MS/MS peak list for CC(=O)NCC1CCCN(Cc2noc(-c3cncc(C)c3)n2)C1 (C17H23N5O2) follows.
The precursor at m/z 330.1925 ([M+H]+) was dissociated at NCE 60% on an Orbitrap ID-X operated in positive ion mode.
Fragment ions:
mz_values = [58.0649, 95.0237, 96.0806, 110.0961, 169.1338];
intensity_values = [1.00, 0.04, 0.07, 0.09, 0.05];
annotation = ["C3H8N+", "C4H3N2O+", "C6H10N+", "C7H12N+", "C9H17N2O+"]
